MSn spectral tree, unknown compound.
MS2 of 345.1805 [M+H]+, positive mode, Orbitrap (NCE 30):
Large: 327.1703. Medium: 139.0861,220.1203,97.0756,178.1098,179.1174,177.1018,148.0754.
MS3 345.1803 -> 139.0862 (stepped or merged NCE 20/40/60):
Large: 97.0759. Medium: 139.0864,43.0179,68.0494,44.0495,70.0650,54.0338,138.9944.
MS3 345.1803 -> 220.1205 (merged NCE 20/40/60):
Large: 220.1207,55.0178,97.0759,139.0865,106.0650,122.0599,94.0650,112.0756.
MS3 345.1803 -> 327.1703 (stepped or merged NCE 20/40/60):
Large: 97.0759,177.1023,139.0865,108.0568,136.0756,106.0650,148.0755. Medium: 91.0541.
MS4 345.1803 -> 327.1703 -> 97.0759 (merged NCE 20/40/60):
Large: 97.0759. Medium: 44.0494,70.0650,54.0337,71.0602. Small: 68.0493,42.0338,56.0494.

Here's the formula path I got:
C19H25N2O4+ -(C12H14O3)-> C7H11N2O+
C19H25N2O4+ -(C7H9O2)-> C12H16N2O2+
C19H25N2O4+ -(H2O)-> C19H23N2O3+ -(C14H14O3)-> C5H9N2+
1. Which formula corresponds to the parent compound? C19H24N2O4
2. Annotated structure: Cc1ccccc1OCC(=O)N1CCN(CC(O)c2ccco2)CC1
